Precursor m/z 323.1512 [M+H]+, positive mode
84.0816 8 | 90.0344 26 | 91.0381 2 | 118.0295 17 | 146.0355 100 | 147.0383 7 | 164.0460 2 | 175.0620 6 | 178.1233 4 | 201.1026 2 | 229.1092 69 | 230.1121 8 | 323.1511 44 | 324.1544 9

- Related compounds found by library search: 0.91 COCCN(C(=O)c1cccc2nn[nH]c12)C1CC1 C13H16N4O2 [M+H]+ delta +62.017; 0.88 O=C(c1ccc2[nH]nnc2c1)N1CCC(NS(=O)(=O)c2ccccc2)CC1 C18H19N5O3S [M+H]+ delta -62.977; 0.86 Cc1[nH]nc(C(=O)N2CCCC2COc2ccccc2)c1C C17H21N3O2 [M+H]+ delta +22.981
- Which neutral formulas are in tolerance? C18H18N4O2 (+2.9 ppm), C15H24F2O3S (+7.8 ppm), C15H28ClO3P (-7.9 ppm), C13H16F2N8 (-8.3 ppm); 38 CHNOPSFCl formulas within 10 ppm
- What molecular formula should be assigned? C18H18N4O2
- Major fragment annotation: 229.1092 C12H13N4O+; 146.0355 C7H4N3O+; 90.0344 C6H4N+
- Any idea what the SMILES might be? O=C(c1cccc2nn[nH]c12)N1CCCC1COc1ccccc1
- Which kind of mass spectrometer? Bruker timsTOF Pro 2
- Collision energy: stepped 20/40/60 eV
- Collision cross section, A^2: 176.1
